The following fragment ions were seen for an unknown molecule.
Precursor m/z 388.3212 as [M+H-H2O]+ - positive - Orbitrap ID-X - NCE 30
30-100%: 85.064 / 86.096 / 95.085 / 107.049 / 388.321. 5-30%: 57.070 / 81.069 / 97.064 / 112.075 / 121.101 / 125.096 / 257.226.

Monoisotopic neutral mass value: 405.3243. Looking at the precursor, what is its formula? C25H42NO2+. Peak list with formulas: 257.226 C19H29+; 125.096 C8H13O+; 112.075 C6H10NO+; 107.049 C7H7O+; 97.064 C6H9O+; 95.085 C7H11+; 86.096 C5H12N+; 85.064 C5H9O+. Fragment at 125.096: C8H13O+. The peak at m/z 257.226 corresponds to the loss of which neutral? C6H13NO2. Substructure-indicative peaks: 57.070 = butyl cation. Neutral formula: C25H43NO3. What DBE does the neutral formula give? 5. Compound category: N-acylpiperidines. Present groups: amide; piperidine; long alkyl chain. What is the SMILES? CCCCCC=CC(CCCCCCCC=CC=CC(=O)N1CCCCC1)OO.
